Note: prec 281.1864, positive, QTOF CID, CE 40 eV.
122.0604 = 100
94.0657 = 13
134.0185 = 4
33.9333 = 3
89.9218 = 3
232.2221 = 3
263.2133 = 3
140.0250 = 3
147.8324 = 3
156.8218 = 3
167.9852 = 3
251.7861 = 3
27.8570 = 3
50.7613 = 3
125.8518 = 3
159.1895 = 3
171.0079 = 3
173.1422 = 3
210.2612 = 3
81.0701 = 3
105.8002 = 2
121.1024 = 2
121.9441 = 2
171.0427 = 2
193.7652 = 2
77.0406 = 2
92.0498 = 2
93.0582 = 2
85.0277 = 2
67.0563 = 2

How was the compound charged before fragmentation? [M+H]+
Neutral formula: C15H24N2O3
Fragment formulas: 122.0604 C7H8NO+, 94.0657 C6H8N+
Proposed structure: COCC1CN(C(=O)c2ccc(C)n2C)CC(C)(C)O1
